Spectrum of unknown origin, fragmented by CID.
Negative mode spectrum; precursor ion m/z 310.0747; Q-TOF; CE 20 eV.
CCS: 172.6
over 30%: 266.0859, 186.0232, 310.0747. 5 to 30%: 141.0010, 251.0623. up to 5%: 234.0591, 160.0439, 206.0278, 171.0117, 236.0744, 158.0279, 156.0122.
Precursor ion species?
[M-H]-
From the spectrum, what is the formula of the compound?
C14H17NO5S
SMILES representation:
COc1cc(C(=O)O)ccc1S(=O)(=O)NCC=CC1CC1
